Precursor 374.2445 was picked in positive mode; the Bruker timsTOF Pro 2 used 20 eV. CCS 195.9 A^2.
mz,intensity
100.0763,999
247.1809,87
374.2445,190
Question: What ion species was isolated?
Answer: [M+H]+
Question: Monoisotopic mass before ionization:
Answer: 373.2365
Question: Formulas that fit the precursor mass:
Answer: C21H31N3O3 (+1.8 ppm), C17H35F3NO2P (+3.9 ppm), C16H32ClN7O (+4.1 ppm), C15H32N7O2P (+4.6 ppm); 29 CHNOPSFCl formulas within 10 ppm
Question: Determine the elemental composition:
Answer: C21H31N3O3
Question: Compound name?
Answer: N-(1-benzoylpiperidin-4-yl)-4-methyl-N-propylmorpholine-3-carboxamide
Question: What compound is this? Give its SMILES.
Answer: CCCN(C(=O)C1COCCN1C)C1CCN(C(=O)c2ccccc2)CC1
